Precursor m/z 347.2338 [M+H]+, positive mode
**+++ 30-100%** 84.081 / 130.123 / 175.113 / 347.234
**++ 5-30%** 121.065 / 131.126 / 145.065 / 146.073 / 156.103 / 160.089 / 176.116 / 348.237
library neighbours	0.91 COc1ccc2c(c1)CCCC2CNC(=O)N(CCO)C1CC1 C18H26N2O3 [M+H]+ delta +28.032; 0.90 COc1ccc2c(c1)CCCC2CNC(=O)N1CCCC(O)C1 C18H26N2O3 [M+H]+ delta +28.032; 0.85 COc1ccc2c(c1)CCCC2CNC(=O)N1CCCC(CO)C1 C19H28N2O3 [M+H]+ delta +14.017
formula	C20H30N2O3
fragments	175.113 C12H15O+, 130.123 C7H16NO+, 84.081 C5H10N+
groups	methoxy; urea; benzene ring; pyrrolidine
smiles	CCOCC1CCN(C(=O)NCC2CCCc3cc(OC)ccc32)C1
name	3-(ethoxymethyl)-N-[(6-methoxy-1,2,3,4-tetrahydronaphthalen-1-yl)methyl]pyrrolidine-1-carboxamide
instrument	Bruker timsTOF Pro 2
collision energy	20/40/60 eV combined
ccs	184.8
